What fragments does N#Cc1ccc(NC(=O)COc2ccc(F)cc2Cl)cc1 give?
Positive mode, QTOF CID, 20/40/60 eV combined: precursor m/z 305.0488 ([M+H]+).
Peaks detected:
- tall: 159.0011 [C7H5ClFO+], 117.0578 [C8H7N+], 131.0611, 159.0557 [C9H7N2O+], 160.0629 [C9H8N2O+]
- medium: 90.0468, 128.9909 [C6H3ClF+], 116.0499 [C8H6N+], 95.0296 [C6H4F+], 89.0387, 131.0063 [C6H5ClF+], 305.0485 [C15H11ClFN2O2+], 104.0499 [C7H6N+], 119.0612
CCS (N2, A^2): 172.5
